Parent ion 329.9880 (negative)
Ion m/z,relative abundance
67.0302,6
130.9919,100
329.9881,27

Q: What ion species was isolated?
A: [M-H]-
Q: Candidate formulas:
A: C12H11Cl2N3O2S (+1.1 ppm), C10HF4N5O4 (-3.6 ppm), C9H6ClF4N3O4 (-9.1 ppm); 88 CHNOPSFCl formulas within 10 ppm
Q: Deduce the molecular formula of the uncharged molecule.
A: C12H11Cl2N3O2S
Q: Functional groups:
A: sulfonamide, benzene ring, imidazole, aryl chloride
Q: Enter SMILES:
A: O=S(=O)(c1c[nH]cn1)N1CCc2cc(Cl)cc(Cl)c2C1
Q: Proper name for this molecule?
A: 6,8-dichloro-2-(1H-imidazole-4-sulfonyl)-1,2,3,4-tetrahydroisoquinoline
Q: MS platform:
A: Bruker timsTOF Pro 2
Q: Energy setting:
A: 20 eV
Q: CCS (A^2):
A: 168.3
